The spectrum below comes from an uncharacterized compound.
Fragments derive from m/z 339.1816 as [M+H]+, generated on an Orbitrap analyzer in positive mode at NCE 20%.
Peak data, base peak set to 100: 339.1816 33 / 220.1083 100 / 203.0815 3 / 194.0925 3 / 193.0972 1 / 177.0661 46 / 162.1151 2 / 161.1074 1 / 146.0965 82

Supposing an [M+H]+ ion, M works out to 339.1816 - 1.0073 = 338.1743 Da.
The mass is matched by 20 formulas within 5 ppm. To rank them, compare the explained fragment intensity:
C19H22N4O2 +0.1 ppm, 100%
C16H23FN4O3 -3.2 ppm, 100%
C9H20F2N10O2 +1.3 ppm, 80%
Fragment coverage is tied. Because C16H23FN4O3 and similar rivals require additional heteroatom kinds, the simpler C19H22N4O2 is chosen (+0.1 ppm; RDBE 11).
Main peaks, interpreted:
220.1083 C11H14N3O2+, loss of C8H9N
177.0661 C9H9N2O2+, loss of C10H14N2
146.0965 C10H12N+, loss of C9H11N3O2
Which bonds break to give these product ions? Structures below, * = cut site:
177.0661 *C(=O)c1ccc(CNC(N)=O)cc1
146.0965 *CCN(C)c1ccccc1C*
Formula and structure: C19H22N4O2; CN1CCN(C(=O)c2ccc(CNC(N)=O)cc2)Cc2ccccc21
